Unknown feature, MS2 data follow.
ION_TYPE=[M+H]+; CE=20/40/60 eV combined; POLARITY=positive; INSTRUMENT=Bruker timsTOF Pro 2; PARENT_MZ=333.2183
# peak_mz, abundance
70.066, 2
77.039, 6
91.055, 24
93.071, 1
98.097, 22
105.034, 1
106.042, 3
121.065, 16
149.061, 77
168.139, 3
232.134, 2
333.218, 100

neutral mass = 332.2100
diagnostic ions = 77.039 = phenyl
formula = C19H28N2O3
groups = amide, methoxy, tertiary amine, benzene ring, piperidine
smiles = COc1cc(C(=O)NC2CCN(CC3CCOC3)CC2)ccc1C
